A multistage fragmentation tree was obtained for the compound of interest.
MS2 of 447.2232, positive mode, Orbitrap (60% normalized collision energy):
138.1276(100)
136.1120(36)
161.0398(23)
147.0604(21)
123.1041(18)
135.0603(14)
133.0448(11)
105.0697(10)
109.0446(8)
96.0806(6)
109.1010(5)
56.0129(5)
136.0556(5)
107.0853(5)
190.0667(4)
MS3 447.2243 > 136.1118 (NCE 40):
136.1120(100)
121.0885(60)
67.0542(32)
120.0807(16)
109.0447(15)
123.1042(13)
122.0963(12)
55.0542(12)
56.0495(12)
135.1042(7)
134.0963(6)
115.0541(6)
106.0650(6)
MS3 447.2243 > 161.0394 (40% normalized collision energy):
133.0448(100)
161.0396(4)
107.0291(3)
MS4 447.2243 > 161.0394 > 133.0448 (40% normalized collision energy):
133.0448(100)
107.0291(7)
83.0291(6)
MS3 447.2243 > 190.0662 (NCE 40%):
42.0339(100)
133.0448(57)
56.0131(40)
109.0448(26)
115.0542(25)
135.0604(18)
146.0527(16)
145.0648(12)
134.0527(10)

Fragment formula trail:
C28H29F2N2O+ -(C19H15F2NO)-> C9H14N+
C28H29F2N2O+ -(C18H23FN2)-> C10H6FO+ -(CO)-> C9H6F+
C28H29F2N2O+ -(C17H20FN)-> C11H9FNO+
What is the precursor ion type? [M+H-H2O]+. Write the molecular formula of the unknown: C28H30F2N2O2. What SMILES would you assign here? CC1(C)C=C(CN2CC(=Cc3ccc(F)cc3)C(=O)C(=Cc3ccc(F)cc3)C2)C(C)(C)N1O.
